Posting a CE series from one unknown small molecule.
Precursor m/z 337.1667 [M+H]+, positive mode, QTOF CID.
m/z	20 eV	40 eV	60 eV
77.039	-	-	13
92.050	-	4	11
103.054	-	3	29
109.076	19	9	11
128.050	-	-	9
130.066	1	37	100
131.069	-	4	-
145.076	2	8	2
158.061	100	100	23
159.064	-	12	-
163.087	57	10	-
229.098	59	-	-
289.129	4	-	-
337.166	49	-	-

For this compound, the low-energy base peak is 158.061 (C10H8NO+) and the high-energy base peak is 130.066 (C9H8N+).
Base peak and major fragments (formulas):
229.098 C13H13N2O2+, 163.087 C9H11N2O+, 158.061 C10H8NO+, 130.066 C9H8N+, 109.076 C6H9N2+, 92.050 C6H6N+, 77.039 C6H5+
Which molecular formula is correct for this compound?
C19H20N4O2
Which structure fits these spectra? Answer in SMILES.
Cc1cccc(NC(=O)CCNC(=O)c2cccc3c2ccn3C)n1
